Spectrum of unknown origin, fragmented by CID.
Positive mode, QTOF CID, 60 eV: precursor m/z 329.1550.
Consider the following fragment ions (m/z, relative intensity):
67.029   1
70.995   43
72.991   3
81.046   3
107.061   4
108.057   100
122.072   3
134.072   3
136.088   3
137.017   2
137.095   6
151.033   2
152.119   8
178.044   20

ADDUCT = [M+H]+
PRECURSOR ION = C16H21N6S+
FRAGMENTS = 178.044 C8H8N3S+, 152.119 C8H14N3+, 137.095 C7H11N3+, 134.072 C7H8N3+, 108.057 C5H6N3+
FORMULA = C16H20N6S
GROUPS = aniline nitrogen; pyrazole; thiazole; pyrimidine
SMILES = Cn1ccc(-c2nc(CNc3ccnc(C(C)(C)C)n3)cs2)n1
